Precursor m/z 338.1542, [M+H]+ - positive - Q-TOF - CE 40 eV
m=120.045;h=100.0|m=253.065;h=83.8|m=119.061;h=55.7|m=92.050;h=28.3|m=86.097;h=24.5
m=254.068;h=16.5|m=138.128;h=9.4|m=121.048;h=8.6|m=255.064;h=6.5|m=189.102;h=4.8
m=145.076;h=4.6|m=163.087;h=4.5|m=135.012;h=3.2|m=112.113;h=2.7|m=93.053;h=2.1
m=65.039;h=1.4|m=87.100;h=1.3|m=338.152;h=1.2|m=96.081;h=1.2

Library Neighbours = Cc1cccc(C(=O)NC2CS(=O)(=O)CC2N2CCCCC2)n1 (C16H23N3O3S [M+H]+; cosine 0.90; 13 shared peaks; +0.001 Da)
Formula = C16H23N3O3S
Fragments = 253.065 C11H13N2O3S+, 120.045 C7H6NO+, 119.061 C7H7N2+
Neutral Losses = C5H11N (piperidine) to 253.065
Smiles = Cc1ccc(C(=O)NC2CS(=O)(=O)CC2N2CCCCC2)cn1
Name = N-[1,1-dioxo-4-(piperidin-1-yl)-1lambda6-thiolan-3-yl]-6-methylpyridine-3-carboxamide
